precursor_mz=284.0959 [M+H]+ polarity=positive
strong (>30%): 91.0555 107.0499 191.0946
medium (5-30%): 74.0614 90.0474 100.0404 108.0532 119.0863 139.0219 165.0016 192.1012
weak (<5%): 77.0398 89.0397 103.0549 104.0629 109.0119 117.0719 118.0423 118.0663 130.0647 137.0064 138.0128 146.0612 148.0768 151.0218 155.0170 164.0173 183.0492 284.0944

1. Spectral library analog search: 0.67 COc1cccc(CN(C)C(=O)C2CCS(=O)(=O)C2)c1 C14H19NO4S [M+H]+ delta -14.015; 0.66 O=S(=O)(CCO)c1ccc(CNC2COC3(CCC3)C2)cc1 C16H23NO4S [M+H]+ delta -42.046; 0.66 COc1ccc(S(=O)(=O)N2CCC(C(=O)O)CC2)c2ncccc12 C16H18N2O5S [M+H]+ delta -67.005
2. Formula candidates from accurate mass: C13H17NO4S (+2.8 ppm), C15H19Cl2N (-2.9 ppm), C16H14ClN3 (+3.5 ppm), C17H9N5 (+10.0 ppm); 26 CHNOPSFCl formulas within 10 ppm
3. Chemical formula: C13H17NO4S
4. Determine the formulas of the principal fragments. 191.0946 C11H13NO2+, 100.0404 C4H6NO2+, 91.0555 C7H7+
5. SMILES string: CCS(=O)(=O)c1ccc(CC(=O)N2CC(O)C2)cc1
6. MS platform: Bruker timsTOF Pro 2
7. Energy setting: 40 eV
8. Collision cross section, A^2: 173.4
